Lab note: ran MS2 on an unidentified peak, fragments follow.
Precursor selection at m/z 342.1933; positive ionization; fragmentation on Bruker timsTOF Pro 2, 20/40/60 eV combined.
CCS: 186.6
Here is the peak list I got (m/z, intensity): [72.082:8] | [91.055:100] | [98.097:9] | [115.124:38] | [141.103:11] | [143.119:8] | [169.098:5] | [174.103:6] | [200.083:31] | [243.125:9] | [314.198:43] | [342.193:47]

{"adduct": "[M+H]+", "precursor_ion": "C18H24N5O2+", "fragments": "314.198 C17H24N5O+, 115.124 C6H15N2+, 91.055 C7H7+", "neutral_losses": "CO (carbon monoxide) to 314.198", "formula": "C18H23N5O2", "rdbe": "10", "smiles": "CC(C)C1C(=O)NCCN1C(=O)Nc1ccn(Cc2ccccc2)n1"}
